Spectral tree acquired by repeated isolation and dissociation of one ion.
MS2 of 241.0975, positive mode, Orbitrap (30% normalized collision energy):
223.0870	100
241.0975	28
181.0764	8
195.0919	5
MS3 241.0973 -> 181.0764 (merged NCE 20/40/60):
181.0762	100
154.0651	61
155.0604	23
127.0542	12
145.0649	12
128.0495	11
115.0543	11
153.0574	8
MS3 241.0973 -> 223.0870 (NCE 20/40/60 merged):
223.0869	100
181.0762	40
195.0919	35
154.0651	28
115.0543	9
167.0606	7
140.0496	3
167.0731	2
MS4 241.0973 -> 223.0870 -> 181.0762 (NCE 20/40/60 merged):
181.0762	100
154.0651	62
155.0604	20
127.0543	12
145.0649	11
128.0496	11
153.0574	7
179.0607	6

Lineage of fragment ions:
C14H13N2O2+ -(C2H4O2)-> C12H9N2+
C14H13N2O2+ -(H2O)-> C14H11N2O+ -(C2H2O)-> C12H9N2+
Adduct: [M+H]+
Formula: C14H12N2O2
Class: Alkaloids and derivatives > Harmala alkaloids
Np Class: Alkaloids > Tryptophan alkaloids > Carboline alkaloids
Smiles: c1cc2c([nH]c3ccccc32)c(CCC(=O)O)n1
Name: 3-(9H-pyrido(3,4-b)indol-1-yl)propanoic acid
Reported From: Picrasma quassioides, Eurycoma longifolia, Aerva lanata, Eurycoma harmandiana and others
